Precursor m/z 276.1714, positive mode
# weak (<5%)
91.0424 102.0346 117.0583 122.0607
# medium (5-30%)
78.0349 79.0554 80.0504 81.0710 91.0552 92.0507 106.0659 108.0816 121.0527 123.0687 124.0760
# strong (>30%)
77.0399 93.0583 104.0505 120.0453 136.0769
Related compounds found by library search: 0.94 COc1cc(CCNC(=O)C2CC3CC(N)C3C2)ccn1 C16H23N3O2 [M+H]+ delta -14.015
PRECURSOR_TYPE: [M+H]+
Formula: C15H21N3O2
Which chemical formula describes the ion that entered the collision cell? C15H22N3O2+
Enter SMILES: COc1cc(CCNC(=O)C2CC(N)C3CC23)ccn1
Compound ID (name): rac-(1R,2R,4S,5S)-4-amino-N-[2-(2-methoxypyridin-4-yl)ethyl]bicyclo[3.1.0]hexane-2-carboxamide
Instrument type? Bruker timsTOF Pro 2
Energy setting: 60 eV
Collision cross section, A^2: 159.7
